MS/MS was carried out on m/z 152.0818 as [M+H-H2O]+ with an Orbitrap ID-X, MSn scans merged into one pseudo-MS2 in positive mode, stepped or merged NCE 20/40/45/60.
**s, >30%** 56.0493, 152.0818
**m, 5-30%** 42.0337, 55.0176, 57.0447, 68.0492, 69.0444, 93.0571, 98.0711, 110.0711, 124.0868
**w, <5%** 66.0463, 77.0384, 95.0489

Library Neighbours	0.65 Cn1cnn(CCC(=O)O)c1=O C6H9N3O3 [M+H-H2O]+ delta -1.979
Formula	C7H11N3O2
Smiles	Cc1nnc(CCC(=O)O)n1C
